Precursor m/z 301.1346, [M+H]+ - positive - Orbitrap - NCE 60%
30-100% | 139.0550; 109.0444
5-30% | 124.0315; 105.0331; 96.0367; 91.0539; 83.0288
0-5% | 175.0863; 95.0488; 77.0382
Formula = C17H17FN2O2
Name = 7-{[(2-fluoro-3-methoxyphenyl)methyl]amino}-1,2,3,4-tetrahydroisoquinolin-1-one
Smiles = COc1cccc(CNc2ccc3c(c2)C(=O)NCC3)c1F
